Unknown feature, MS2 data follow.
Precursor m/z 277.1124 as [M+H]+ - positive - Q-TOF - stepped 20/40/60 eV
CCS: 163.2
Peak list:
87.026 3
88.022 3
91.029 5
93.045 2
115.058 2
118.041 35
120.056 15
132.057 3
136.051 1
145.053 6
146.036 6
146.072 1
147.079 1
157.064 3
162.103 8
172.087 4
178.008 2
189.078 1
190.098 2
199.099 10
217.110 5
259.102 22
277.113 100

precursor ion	C13H17N4OS+
fragments	259.102 C13H15N4S+, 120.056 C6H6N3+, 118.041 C6H4N3+
neutral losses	H2O (water) to 259.102
formula	C13H16N4OS
groups	amide, thioether, imidazole
smiles	CC1(C)CN(C(=O)c2nccn3ccnc23)CCS1
